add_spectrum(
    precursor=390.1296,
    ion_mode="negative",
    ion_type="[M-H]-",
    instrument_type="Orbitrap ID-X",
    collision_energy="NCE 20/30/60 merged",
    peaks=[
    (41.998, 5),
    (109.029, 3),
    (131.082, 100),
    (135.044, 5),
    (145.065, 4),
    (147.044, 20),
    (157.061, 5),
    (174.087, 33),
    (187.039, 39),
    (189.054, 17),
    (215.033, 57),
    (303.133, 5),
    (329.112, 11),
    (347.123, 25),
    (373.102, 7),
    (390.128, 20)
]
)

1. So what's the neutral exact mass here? 391.1380
2. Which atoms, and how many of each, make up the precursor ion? C18H20N3O7-
3. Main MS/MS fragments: 373.102 C18H17N2O7-, 347.123 C17H19N2O6-, 329.112 C17H17N2O5-, 174.087 C6H12N3O3-, 131.082 C5H11N2O2-
4. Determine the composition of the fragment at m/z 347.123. C17H19N2O6-
5. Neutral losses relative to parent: H3N (ammonia) to 373.102, CHNO (isocyanic acid) to 347.123
6. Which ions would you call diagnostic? 41.998 = cyanate
7. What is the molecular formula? C18H21N3O7
8. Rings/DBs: 10
9. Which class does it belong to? Carboxylic acids and derivatives / Amino acids, peptides, and analogues
10. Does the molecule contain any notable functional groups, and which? carboxylic acid, amide, phenol, urea, benzene ring
11. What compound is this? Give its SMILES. Cc1c(CC(=O)NC(CCCNC(N)=O)C(=O)O)c(=O)oc2cc(O)ccc12
12. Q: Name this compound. EiM07-20341
